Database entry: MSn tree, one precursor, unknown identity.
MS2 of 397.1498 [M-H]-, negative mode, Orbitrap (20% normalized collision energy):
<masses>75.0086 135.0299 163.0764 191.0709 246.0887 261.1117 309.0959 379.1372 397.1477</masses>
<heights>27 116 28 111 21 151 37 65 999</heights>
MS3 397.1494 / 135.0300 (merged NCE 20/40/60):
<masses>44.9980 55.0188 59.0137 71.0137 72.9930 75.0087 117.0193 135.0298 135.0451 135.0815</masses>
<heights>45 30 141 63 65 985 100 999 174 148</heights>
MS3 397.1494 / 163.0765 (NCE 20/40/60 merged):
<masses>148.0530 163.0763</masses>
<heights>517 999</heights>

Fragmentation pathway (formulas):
C19H25O9-, minus C15H18O4 gives C4H7O5-
C19H25O9-, minus C9H14O7 gives C10H11O2-
Q: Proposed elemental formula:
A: C19H26O9
Q: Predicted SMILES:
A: C=C(COC(=O)C(O)C(O)CO)C12OC1C1(C)C(=CC2=O)C(O)C(O)CC1C
